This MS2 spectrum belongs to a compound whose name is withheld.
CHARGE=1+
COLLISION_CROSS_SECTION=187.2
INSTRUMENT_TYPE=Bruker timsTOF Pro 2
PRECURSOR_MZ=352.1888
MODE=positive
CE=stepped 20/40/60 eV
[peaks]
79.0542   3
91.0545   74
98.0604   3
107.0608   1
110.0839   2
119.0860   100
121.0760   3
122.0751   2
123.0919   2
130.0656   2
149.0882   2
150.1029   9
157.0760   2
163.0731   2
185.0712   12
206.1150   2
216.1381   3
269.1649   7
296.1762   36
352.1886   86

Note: [M+H]+ assumed; M = 352.1888 - 1.0073 = 351.1815 Da.
Mass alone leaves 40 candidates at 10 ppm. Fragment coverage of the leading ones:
C15H22FN7O2 -1.1 ppm, 99%
C18H21N7O +2.2 ppm, 99%
C16H26N5O2P -2.5 ppm, 97%
C10H25N9O3S +4.0 ppm, 96%
Equal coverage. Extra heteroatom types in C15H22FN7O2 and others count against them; C18H21N7O stands (+2.2 ppm, RDBE 12).
With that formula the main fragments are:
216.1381 C14H18NO+, loss of C4H4N6
119.0860 C9H11+, loss of C9H11N7O
98.0604 C5H8NO+, loss of C13H14N6
Proposed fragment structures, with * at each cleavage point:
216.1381 *CCN(CC*)C(=O)C(C)(C)c1ccccc1
119.0860 *C(C)(C)c1ccccc1
Conclusion: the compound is CC(C)(C(=O)N1CCN(c2ccc3nnnn3n2)CC1)c1ccccc1, formula C18H21N7O.
